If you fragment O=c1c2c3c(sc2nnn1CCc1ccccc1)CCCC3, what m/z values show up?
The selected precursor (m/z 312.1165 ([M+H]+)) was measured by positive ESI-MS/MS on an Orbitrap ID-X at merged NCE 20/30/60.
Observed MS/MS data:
#m/z	Height
312.116	98
266.099	7
208.053	6
204.045	5
180.047	7
123.024	3
110.060	3
109.076	10
105.069	100
103.054	12
95.049	7
91.054	7
79.054	18
